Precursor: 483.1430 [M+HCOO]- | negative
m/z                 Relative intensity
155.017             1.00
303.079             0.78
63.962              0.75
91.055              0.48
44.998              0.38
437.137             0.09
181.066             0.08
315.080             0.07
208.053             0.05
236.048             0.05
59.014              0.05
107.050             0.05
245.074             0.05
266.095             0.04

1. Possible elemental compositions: C22H27ClO7 (+0.6 ppm), C21H27O8P (+1.0 ppm), C24H23F5S (+1.7 ppm), C12H28ClFN6O6S (-3.6 ppm); 127 CHNOPSFCl formulas within 5 ppm
2. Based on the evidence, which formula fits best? C22H27ClO7
3. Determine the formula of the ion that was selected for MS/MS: C23H28ClO9-
4. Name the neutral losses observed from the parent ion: CH2O2 (formic acid from the adduct) to 437.137; C6H12O6 (a hexose) to 303.079
5. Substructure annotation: alcohol; methoxy; benzene ring; aryl chloride
6. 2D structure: CCOc1ccc(Cc2cc(C3(OC)OC(CO)C(O)C(O)C3O)ccc2Cl)cc1
7. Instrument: Orbitrap ID-X, MSn scans merged into one pseudo-MS2
8. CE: merged NCE 15/20/40/60
